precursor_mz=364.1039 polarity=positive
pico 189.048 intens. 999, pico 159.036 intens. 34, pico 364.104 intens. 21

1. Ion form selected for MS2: [M+H]+
2. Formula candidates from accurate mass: C16H15F2N5OS (+0.2 ppm), C10H17N7O6S (+1.4 ppm), C13H22ClN5OS2 (+3.3 ppm), C12H22N5O2PS2 (+3.8 ppm); 55 CHNOPSFCl formulas within 5 ppm
3. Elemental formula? C16H15F2N5OS
4. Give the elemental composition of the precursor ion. C16H16F2N5OS+
5. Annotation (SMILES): O=C(NCCc1nc(-c2ccccn2)cs1)c1cnn(C)c1C(F)F
6. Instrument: Orbitrap ID-X
7. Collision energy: NCE 30%
